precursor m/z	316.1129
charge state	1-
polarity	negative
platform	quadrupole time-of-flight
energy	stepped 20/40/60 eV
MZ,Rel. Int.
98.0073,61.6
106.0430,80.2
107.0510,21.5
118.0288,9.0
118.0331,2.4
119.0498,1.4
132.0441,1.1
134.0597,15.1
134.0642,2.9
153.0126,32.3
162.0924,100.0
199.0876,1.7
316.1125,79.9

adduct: [M-H]-
neutral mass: 317.1198
formula: C16H19N3O2S
rdbe: 9
smiles: Cc1csc(CNC(=O)N(Cc2cccc(O)c2)C2CC2)n1
name: 1-cyclopropyl-1-[(3-hydroxyphenyl)methyl]-3-[(4-methyl-1,3-thiazol-2-yl)methyl]urea
